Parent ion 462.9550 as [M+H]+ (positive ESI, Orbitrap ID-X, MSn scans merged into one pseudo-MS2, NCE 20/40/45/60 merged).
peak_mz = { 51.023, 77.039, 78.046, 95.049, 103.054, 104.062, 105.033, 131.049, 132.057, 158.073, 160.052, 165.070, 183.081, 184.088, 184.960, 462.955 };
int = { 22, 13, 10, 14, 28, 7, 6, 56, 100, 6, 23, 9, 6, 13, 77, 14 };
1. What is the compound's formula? C20H16Br2O3
2. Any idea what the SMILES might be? O=C1C(=Cc2ccc(O)c(Br)c2)CCCC1=Cc1ccc(O)c(Br)c1
3. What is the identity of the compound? Histone Acetyltransferase Inhibitor II
